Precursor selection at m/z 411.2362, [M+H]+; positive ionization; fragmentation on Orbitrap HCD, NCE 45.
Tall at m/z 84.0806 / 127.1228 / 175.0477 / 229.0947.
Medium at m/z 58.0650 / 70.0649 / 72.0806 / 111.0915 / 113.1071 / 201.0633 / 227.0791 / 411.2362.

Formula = C21H29F3N4O
Name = 1-ethyl-4-[4-({1-[4-(trifluoromethyl)pyridin-2-yl]piperidin-4-yl}oxy)but-2-yn-1-yl]piperazine
Smiles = CCN1CCN(CC#CCOC2CCN(c3cc(C(F)(F)F)ccn3)CC2)CC1
